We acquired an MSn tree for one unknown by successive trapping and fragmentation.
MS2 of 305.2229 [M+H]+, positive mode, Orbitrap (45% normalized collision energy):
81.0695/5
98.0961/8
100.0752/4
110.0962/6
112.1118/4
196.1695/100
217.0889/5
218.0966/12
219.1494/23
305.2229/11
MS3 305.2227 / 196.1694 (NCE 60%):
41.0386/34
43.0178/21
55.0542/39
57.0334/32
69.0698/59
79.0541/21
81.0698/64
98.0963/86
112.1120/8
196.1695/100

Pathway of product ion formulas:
C18H29N2O2+, minus C6H7NO gives C12H22NO+
MolecularFormula: C18H28N2O2. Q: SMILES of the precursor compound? Cc1cnccc1OCC1CCN(CC2CCCOC2)CC1.
